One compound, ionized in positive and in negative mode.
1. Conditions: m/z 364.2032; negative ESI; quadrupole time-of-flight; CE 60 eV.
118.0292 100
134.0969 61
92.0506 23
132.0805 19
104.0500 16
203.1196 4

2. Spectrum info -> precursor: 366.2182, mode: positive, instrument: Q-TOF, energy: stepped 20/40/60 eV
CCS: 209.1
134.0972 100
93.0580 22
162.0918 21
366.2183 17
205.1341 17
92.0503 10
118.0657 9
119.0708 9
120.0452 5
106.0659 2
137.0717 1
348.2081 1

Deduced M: 365.2105 from 364.2032 as [M-H]-, 365.2109 from 366.2182 as [M+H]+.
1. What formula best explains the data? C22H27N3O2
2. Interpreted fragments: from the [M-H]- precursor, 134.0969 C9H12N-; 132.0805 C9H10N-; 118.0292 C7H4NO-; 104.0500 C7H6N-; 92.0506 C6H6N-
3. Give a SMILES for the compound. CCCC(C(=O)Nc1ccc(C(=O)NC2CCCC2)cc1)c1ccccn1
